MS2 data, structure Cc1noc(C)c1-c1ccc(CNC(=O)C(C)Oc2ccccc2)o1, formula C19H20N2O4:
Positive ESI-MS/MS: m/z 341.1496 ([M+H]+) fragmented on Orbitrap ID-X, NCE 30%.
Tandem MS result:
m/z 72.081; int 3 / m/z 93.070; int 6; ion C7H9+ / m/z 121.065; int 52; ion C8H9O+ / m/z 134.060; int 7; ion C8H8NO+ / m/z 151.038; int 2; ion C8H7O3+ / m/z 176.070; int 100; ion C10H10NO2+ / m/z 193.097; int 39; ion C10H13N2O2+ / m/z 206.075; int 3 / m/z 219.113; int 2; ion C12H15N2O2+
